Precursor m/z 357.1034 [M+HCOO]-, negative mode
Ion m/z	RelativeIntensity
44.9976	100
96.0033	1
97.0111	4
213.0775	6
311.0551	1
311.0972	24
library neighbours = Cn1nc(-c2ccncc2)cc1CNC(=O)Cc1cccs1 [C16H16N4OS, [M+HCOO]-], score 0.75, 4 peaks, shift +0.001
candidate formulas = C16H16N4OS (+2.3 ppm), C15H21ClN2OS (-3.6 ppm), C12H24O5S2 (-4.2 ppm); 23 CHNOPSFCl formulas within 5 ppm
formula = C16H16N4OS
fragments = 311.0972 C16H15N4OS-; 213.0775 C11H9N4O-; 97.0111 C5H5S-
smiles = Cn1cc(-c2cc(CNC(=O)Cc3cccs3)ccn2)cn1
instrument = Orbitrap ID-X
collision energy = stepped or merged NCE 15/20/60
